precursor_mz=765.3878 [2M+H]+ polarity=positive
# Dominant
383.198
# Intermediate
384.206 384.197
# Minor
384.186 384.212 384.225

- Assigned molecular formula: C22H26N2O4
- Looking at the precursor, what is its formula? C44H53N4O8+
- Major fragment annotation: 383.198 C22H27N2O4+
- Instrument: Bruker timsTOF Pro 2
- Collision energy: 20 eV
- CCS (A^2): 284.2
